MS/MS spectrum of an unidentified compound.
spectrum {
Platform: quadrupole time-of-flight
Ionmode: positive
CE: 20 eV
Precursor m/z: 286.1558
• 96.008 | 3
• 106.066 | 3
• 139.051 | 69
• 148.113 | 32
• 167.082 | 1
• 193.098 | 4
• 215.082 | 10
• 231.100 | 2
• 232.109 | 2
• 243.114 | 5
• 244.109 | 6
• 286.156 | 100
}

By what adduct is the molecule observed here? [M+H]+. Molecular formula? C16H19N3O2. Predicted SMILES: CCC1CN(c2ccccc2)CCN1C(=O)c1ccon1.
